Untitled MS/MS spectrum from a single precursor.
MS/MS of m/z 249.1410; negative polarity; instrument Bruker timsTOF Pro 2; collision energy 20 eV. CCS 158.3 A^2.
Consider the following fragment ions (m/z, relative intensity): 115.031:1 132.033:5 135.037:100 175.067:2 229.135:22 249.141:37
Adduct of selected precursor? [M-H]-. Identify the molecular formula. C14H19FN2O. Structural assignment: CCC(CC(C)CO)Nc1ccc(C#N)cc1F. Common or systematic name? 3-fluoro-4-[(6-hydroxy-5-methylhexan-3-yl)amino]benzonitrile.
